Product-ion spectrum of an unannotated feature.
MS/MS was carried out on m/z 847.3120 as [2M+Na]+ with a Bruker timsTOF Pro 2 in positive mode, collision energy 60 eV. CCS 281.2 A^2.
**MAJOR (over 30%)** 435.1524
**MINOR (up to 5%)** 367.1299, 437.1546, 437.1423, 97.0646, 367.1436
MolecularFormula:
C20H23F3N2O4
Can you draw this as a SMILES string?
CCOC(=O)C1(CNC(=O)c2cc3cc(C(F)(F)F)ccc3n2C)CCCOC1
